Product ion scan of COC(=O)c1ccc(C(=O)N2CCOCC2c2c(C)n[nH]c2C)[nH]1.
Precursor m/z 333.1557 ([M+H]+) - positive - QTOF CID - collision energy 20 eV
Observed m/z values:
<peaks>
	86.061 <0.455> <C4H8NO+>
	97.077 <0.079> <C5H9N2+>
	120.008 <0.049> <C6H2NO2+>
	139.087 <0.103> <C7H11N2O+>
	152.035 <0.496> <C7H6NO3+>
	163.051 <1.000> <C8H7N2O2+>
	182.129 <0.501> <C9H16N3O+>
	195.077 <0.450> <C9H11N2O3+>
	205.061 <0.325> <C10H9N2O3+>
	237.087 <0.784> <C11H13N2O4+>
	301.130 <0.088> <C15H17N4O3+>
	333.156 <0.221> <C16H21N4O4+>
</peaks>
